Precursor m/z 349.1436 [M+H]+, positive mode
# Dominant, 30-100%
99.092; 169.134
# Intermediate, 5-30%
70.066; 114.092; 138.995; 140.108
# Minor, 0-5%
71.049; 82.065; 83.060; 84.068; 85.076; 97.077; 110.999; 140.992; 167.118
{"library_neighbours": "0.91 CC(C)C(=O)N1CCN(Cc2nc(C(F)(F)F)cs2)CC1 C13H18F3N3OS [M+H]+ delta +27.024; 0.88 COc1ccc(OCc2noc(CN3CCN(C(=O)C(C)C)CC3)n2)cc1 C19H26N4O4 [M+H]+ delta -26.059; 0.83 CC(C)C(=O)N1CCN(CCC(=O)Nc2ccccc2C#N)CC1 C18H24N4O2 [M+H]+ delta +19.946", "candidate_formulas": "C17H21ClN4O2 (+2.9 ppm), C15H25FN2O2S2 (+6.2 ppm), C13H27F2O4PS (+7.9 ppm); 82 CHNOPSFCl formulas within 10 ppm", "formula": "C17H21ClN4O2", "precursor_ion": "C17H22ClN4O2+", "smiles": "CC(C)C(=O)N1CCN(Cc2noc(-c3ccc(Cl)cc3)n2)CC1", "name": "1-(4-{[5-(4-chlorophenyl)-1,2,4-oxadiazol-3-yl]methyl}piperazin-1-yl)-2-methylpropan-1-one", "instrument": "Bruker timsTOF Pro 2", "collision_energy": "40 eV", "ccs": "192.5"}
